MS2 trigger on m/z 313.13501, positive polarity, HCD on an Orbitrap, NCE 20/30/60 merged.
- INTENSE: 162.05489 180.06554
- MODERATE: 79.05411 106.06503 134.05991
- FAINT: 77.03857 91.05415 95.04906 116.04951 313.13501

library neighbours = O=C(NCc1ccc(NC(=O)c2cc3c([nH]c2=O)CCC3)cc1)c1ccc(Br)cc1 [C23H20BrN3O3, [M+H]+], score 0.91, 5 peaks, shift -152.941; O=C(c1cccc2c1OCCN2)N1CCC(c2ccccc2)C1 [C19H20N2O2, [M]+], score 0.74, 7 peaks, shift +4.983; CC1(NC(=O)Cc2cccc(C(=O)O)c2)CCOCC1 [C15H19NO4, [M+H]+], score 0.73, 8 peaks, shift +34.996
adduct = [M+H]+
neutral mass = 312.1274
formula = C18H17FN2O2
precursor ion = C18H18FN2O2+
fragments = 162.05489 C9H8NO2+; 134.05991 C8H8NO+; 106.06503 C7H8N+
smiles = O=C(c1ccc(C2CC2)[nH]c1=O)N1CCCc2cc(F)ccc21
